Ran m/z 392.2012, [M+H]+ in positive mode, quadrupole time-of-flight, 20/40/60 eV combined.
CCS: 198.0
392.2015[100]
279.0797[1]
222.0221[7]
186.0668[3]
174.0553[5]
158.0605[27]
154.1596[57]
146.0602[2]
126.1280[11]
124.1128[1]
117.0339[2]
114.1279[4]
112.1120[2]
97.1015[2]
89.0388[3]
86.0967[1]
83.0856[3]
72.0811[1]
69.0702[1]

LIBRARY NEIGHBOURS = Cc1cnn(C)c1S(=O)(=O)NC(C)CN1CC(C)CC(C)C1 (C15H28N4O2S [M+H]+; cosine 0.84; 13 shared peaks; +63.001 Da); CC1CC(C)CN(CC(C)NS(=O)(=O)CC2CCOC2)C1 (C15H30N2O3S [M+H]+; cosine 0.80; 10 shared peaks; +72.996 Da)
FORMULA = C20H29N3O3S
SMILES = Cc1nc(-c2ccc(S(=O)(=O)NC(C)CN3CC(C)CC(C)C3)cc2)co1
NAME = N-[1-(3,5-dimethylpiperidin-1-yl)propan-2-yl]-4-(2-methyl-1,3-oxazol-4-yl)benzene-1-sulfonamide
